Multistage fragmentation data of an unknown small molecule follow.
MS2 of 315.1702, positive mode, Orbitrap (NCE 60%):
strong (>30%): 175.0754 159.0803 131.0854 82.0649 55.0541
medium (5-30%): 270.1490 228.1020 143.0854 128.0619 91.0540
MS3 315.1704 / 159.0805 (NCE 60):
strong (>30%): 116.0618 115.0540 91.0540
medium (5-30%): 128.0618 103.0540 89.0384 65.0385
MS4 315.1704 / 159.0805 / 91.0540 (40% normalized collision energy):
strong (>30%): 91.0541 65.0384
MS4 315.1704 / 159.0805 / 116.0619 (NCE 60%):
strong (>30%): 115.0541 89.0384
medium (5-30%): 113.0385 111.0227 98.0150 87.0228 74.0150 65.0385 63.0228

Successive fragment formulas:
C18H23N2O3+, minus C7H12N2O2 gives C11H11O+, minus C2H3O gives C9H8+
Adduct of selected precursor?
[M+H]+
State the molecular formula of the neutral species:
C18H22N2O3
Name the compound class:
Phenylpropanoids and polyketides / Coumarins and derivatives
Output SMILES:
Cc1ccc2c(CN3CCC(C(N)=O)CC3)cc(=O)oc2c1C
Identify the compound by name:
1-[(7,8-dimethyl-2-oxochromen-4-yl)methyl]piperidine-4-carboxamide
